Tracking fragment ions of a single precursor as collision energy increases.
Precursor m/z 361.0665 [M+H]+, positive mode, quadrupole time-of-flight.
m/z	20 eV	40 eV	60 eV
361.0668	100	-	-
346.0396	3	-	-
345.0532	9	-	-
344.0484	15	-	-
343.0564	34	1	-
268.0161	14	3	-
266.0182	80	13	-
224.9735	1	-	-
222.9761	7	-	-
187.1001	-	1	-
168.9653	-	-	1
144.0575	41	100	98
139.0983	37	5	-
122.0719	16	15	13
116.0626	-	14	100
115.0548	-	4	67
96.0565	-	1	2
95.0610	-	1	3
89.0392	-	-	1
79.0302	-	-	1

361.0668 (C16H18BrN4O+) is most intense at low collision energy but is overtaken by 116.0626 (C9H8+) at high collision energy.
Question: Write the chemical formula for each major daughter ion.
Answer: 343.0564 C16H16BrN4+; 266.0182 C12H13BrNO+; 139.0983 C6H11N4+; 122.0719 C6H8N3+; 116.0626 C9H8+; 115.0548 C9H7+
Question: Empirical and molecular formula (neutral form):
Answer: C16H17BrN4O
Question: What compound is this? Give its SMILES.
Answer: O=C(NCCNc1cnccn1)C1CC1c1ccc(Br)cc1
Question: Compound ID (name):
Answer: 2-(4-bromophenyl)-N-{2-[(pyrazin-2-yl)amino]ethyl}cyclopropane-1-carboxamide
